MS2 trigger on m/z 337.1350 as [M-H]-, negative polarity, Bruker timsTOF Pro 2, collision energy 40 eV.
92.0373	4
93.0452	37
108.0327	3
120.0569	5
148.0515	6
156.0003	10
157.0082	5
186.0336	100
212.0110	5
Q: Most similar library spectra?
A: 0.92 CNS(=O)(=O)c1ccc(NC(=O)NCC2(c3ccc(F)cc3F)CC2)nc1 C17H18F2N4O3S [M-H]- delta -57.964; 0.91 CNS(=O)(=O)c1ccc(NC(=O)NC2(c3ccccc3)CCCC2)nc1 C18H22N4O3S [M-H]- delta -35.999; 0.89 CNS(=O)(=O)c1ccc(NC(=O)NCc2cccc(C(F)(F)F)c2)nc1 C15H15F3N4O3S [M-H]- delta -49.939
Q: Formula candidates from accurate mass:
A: C11H21F2N6O2P (-2.6 ppm), C15H22N4O3S (+3.0 ppm), C8H22F3N6O3P (-6.0 ppm); 51 CHNOPSFCl formulas within 10 ppm
Q: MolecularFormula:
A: C15H22N4O3S
Q: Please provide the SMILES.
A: CNS(=O)(=O)c1ccc(NC(=O)NCC2(C3CC3)CCC2)nc1
